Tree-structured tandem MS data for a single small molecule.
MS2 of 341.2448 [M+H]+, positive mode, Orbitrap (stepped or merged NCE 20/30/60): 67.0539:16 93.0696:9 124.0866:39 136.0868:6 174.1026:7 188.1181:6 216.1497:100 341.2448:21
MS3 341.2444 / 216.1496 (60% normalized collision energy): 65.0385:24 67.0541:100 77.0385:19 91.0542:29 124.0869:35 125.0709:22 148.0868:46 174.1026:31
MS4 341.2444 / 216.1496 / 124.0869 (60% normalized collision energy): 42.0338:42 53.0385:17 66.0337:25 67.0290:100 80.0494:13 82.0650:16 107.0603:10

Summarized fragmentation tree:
C19H29N6+, minus C6H11N3 gives C13H18N3+, minus C7H8 gives C6H10N3+
formula	C19H28N6
smiles	Cc1cc(C)nc(N2C3CCC2CC(n2cc(C(C)(C)C)nn2)C3)n1
